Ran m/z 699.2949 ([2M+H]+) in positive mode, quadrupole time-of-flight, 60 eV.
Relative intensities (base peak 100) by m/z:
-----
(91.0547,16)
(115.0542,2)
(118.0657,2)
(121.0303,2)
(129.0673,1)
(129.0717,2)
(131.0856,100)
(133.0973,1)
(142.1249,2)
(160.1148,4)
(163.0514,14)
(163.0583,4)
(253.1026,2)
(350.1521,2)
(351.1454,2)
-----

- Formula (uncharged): C20H19N3O3
- Compound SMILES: O=C(COc1ccc(-c2nnco2)cc1)NC(c1ccccc1)C1CC1
